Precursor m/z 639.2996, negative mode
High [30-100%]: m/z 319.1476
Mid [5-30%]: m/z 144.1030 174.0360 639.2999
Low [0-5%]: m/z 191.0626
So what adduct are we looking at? [2M-H]-. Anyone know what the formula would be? C17H21FN2O3. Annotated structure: [nH]1cc(CC(=O)NCC(CC)(CC)C(=O)O)c2cc(F)ccc12. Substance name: 2-ethyl-2-{[2-(5-fluoro-1H-indol-3-yl)acetamido]methyl}butanoic acid. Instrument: Bruker timsTOF Pro 2. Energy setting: stepped 20/40/60 eV. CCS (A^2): 241.4.
